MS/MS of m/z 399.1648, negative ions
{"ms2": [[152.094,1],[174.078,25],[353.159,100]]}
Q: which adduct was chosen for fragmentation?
[M+HCOO]-
Formula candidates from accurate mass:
C15H18N10O (+0.3 ppm), C10H18F4N10 (+3.9 ppm), C14H22N6O5 (+4.0 ppm), C12H24F2N6O2S (+4.6 ppm); 27 CHNOPSFCl formulas within 5 ppm
Assigned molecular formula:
C15H18N10O
Unsaturation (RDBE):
12
Translate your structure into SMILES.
Cc1nnnn1-c1cccc(NC(=O)NC2CCc3nnnn3CC2)c1
MS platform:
Orbitrap ID-X
Energy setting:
15% (normalized)
